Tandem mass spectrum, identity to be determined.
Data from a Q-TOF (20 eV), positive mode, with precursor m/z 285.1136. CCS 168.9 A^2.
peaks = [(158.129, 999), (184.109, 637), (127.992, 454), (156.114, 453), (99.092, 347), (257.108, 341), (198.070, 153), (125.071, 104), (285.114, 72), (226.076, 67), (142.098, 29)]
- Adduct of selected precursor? [M+H]+
- What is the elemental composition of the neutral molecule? C10H16N6O2S
- SMILES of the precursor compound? CNC(=O)CN1CCN(C(=O)Nc2cnns2)CC1
